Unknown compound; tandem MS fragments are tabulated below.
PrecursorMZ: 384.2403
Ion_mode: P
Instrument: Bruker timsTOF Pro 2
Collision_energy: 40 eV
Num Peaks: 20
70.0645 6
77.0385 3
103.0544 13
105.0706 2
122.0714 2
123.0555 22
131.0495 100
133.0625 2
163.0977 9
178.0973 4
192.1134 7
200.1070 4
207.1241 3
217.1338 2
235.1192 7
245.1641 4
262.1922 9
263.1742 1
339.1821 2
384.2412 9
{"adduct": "[M+H]+", "diagnostic_ions": "70.0645 = pyrrolinium (proline/pyrrolidine immonium)", "formula": "C21H29N5O2", "smiles": "CCc1cc(C(=O)NC2CCN(C(=O)c3ccc(CCN(C)C)cc3)C2)[nH]n1"}
